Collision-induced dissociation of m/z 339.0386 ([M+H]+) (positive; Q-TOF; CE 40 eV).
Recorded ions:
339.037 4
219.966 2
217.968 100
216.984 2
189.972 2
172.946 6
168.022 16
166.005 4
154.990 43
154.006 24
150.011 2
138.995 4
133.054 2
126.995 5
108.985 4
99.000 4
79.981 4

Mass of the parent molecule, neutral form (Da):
338.0303
The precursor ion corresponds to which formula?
C12H14ClF2N2O3S+
What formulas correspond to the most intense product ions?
217.968 C7H5ClNO3S+, 172.946 C6H2ClO2S+, 154.006 C7H5ClNO+
Can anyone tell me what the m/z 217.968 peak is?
C7H5ClNO3S+
Mass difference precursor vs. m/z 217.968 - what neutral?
C5H9F2N
So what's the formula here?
C12H13ClF2N2O3S
Number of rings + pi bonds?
6
Predicted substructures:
amide; sulfonamide; benzene ring; aryl chloride
Suggested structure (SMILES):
C1(CC(F)F)CN(C(=O)c2ccc(S(N)(=O)=O)c(Cl)c2)C1
